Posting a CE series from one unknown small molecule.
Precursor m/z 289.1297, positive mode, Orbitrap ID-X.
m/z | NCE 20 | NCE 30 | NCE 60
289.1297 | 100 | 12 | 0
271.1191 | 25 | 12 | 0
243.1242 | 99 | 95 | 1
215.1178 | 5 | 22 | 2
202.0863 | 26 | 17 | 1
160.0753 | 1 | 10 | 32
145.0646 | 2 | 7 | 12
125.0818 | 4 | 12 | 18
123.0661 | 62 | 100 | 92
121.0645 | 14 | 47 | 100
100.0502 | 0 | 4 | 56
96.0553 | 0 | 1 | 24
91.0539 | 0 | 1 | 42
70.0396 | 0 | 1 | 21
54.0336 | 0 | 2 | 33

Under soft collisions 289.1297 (C14H17N4O3+) leads; under hard collisions 121.0645 (C8H9O+) leads.
1. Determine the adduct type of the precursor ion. [M+H]+
2. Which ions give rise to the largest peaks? 271.1191 C14H15N4O2+, 243.1242 C13H15N4O+, 202.0863 C12H12NO2+, 160.0753 C10H10NO+, 125.0818 C5H9N4+, 123.0661 C5H7N4+, 121.0645 C8H9O+, 96.0553 C4H6N3+
3. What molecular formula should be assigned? C14H16N4O3
4. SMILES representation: COc1cccc(C(O)C(=O)N2CCn3cnnc3C2)c1
